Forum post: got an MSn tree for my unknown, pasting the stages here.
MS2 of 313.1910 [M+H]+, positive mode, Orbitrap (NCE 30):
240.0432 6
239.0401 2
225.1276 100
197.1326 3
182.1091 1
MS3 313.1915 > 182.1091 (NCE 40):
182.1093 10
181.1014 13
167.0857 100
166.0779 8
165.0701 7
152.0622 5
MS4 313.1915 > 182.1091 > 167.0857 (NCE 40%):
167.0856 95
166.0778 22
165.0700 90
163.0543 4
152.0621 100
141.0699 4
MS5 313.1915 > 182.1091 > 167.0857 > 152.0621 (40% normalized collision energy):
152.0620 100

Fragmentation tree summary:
C19H25N2O2+ -(C5H11N2O2)-> C14H14+ -(CH3)-> C13H11+ -(CH3)-> C12H8+
- Provide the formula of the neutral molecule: C19H24N2O2
- Candidate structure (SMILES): C(=O)(NCc1ccc(Oc2cc(C)cc(C)c2)c(C)c1)C(C)N
